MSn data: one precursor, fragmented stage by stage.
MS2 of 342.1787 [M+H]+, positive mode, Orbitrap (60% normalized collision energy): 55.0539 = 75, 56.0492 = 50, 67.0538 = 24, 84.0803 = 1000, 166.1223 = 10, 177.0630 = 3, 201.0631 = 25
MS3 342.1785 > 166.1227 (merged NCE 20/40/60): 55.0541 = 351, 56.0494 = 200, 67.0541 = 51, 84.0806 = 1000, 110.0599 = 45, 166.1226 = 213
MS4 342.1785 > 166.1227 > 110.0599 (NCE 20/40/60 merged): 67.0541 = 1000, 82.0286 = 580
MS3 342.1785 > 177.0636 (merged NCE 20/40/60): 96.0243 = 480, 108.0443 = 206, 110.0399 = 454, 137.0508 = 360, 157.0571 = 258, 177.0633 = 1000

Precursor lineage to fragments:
C17H23F3N3O+ -(C7H7F3N2)-> C10H16NO+ -(C4H8)-> C6H8NO+
C17H23F3N3O+ -(C10H15NO)-> C7H8F3N2+
Q: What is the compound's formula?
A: C17H22F3N3O
Q: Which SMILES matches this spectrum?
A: CN(c1ncccc1C(F)(F)F)C1CCCN(C(=O)CC2CC2)C1
